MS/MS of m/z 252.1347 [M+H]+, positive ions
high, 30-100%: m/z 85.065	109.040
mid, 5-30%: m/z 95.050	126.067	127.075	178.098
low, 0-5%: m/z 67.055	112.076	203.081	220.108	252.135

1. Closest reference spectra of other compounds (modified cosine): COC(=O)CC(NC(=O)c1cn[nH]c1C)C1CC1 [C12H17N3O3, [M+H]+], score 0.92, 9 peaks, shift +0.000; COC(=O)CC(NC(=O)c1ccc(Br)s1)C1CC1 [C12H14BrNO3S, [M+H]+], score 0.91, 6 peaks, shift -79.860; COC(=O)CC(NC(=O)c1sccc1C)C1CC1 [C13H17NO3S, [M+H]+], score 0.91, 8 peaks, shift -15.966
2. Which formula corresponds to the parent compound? C12H17N3O3
3. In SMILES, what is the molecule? COC(=O)CC(NC(=O)c1cc(C)n[nH]1)C1CC1
4. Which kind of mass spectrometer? Bruker timsTOF Pro 2
5. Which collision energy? stepped 20/40/60 eV
6. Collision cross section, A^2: 156.8
